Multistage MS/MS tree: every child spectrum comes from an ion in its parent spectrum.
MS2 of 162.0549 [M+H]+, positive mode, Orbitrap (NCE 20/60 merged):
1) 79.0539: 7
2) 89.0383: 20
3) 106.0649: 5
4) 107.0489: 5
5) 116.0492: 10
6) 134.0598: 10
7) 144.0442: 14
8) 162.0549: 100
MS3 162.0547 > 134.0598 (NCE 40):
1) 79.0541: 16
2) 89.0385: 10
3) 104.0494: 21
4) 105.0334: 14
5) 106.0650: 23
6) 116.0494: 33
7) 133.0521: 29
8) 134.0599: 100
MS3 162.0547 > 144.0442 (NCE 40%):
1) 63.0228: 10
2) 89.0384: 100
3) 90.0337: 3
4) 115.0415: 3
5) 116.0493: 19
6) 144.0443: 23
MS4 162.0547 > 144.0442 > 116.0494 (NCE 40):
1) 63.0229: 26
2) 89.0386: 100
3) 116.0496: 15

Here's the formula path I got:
C9H8NO2+ -(CO)-> C8H8NO+
C9H8NO2+ -(H2O)-> C9H6NO+ -(CO)-> C8H6N+
Formula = C9H7NO2
Class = Organoheterocyclic compounds > Quinolines and derivatives
Smiles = Oc1cnc2c(O)cccc2c1
Name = Jineol
